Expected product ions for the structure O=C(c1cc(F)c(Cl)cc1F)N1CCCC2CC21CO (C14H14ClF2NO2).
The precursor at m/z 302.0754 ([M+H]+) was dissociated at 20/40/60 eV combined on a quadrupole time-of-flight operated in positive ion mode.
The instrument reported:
+++ above 30% of base peak | 174.977 [C7H2ClF2O+]	284.065 [C14H13ClF2NO+]	146.981 [C6H2ClF2+]
++ 5-30% | 110.097 [C7H12N+]	96.984	112.012 [C6H2F2+]
+ below 5% | 302.076 [C14H15ClF2NO2+]
